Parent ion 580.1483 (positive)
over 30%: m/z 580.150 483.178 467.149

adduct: [M]+
candidate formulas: C26H29ClF4O8 (+0.2 ppm), C23H26FN6O9P (+1.0 ppm), C28H23F3N6O3S (-2.8 ppm), C16H33Cl2F3N6O7S (+4.8 ppm); 427 CHNOPSFCl formulas within 5 ppm
formula: C23H26FN6O9P
fragments: 483.178 C23H24FN6O5+
smiles: COc1cc(Nc2ncc(F)c(Nc3ccc4c(n3)N(COP(=O)(O)O)C(=O)C(C)(C)O4)n2)cc(OC)c1OC
name: Fostamatinib
instrument: Orbitrap ID-X
collision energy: 20% (normalized)
